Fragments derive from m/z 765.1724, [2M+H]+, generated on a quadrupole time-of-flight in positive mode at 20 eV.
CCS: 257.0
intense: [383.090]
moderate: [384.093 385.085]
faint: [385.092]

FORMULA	C17H19FN2O3S2
